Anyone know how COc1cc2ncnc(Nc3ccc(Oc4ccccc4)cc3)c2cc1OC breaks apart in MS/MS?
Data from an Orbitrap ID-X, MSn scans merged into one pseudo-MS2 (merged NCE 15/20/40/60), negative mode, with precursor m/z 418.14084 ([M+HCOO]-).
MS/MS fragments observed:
Peak	Peak m/z	I
1	93.03433	4
2	220.05062	9
3	237.05354	4
4	295.07349	2
5	314.09233	31
6	328.10701	4
7	341.07922	4
8	342.08686	36
9	356.10267	10
10	357.11020	16
11	372.13333	100
